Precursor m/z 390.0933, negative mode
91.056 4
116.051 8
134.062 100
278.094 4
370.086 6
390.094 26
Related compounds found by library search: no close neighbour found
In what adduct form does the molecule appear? [M-H]-
So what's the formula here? C18H18FN3O4S
What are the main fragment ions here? 370.086 C18H16N3O4S-, 278.094 C16H12N3O2-, 134.062 C8H8NO-, 116.051 C8H6N-
double_bond_equivalents: 11
Translate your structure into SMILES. NC(=O)c1ccc(CC(=O)Nc2cc(N3CCCS3(=O)=O)ccc2F)cc1
MS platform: Bruker timsTOF Pro 2
CE: stepped 20/40/60 eV
CCS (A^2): 195.8
